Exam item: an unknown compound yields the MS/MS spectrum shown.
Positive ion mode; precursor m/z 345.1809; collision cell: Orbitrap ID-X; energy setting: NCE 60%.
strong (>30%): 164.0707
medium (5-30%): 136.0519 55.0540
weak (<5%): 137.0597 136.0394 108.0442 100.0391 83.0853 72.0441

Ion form [M+H]+; neutral M computed as 345.1809 - 1.0073 = 344.1736.
5 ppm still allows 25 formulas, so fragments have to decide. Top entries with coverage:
C19H24N2O4 0.0 ppm, 100%
C12H24N8O2S -1.9 ppm, 100%
C14H25ClN6O2 +2.5 ppm, 100%
C13H25N6O3P +3.0 ppm, 100%
Result: C19H24N2O4 (0.0 ppm, RDBE 9). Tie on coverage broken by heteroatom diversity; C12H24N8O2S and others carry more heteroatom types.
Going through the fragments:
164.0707 C9H10NO2+, loss of C10H15NO2
136.0519 C8H8O2+, loss of C11H17N2O2
108.0442 C6H6NO+, loss of C13H19NO3
55.0540 C4H7+, loss of C15H18N2O4
Candidate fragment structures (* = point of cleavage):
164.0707 *CN(*)c1ccc2c(c1)OCCO2
136.0519 *c1ccc2c(c1)OCCO2
108.0442 *C(=O)NC(*)C1CCC1
55.0540 *C1CCC1
The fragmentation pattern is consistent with CC(NC(=O)C1CC(=O)N(c2ccc3c(c2)OCCO3)C1)C1CCC1, formula C19H24N2O4.
